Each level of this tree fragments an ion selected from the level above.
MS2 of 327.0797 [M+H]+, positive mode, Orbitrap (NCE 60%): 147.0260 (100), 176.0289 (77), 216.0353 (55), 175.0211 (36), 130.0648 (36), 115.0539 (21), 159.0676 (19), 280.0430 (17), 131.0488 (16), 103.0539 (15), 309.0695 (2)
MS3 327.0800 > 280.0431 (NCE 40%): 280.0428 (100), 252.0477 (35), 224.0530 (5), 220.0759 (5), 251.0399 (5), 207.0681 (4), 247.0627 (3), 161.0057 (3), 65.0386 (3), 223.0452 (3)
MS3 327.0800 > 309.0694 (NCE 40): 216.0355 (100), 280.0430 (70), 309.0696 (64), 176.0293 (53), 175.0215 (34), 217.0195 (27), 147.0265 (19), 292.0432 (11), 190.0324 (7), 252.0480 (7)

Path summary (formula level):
C17H15N2O3S+ -(CH5NO)-> C16H10NO2S+
C17H15N2O3S+ -(H2O)-> C17H13N2O2S+
{"formula": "C17H14N2O3S", "smiles": "OC(CNc1nc2ccccc2o1)c1ccc(-c2ccco2)s1"}
